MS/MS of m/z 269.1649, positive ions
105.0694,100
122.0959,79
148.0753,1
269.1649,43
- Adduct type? [M+H]+
- Anyone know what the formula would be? C17H20N2O
- formula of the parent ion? C17H21N2O+
- Loss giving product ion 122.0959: C9H9NO
- Functional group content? urea, benzene ring
- What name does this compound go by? 1,3-Diphenethylurea
- Resolved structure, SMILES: O=C(NCCc1ccccc1)NCCc1ccccc1
- Instrument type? Orbitrap ID-X
- CE: 20% (normalized)
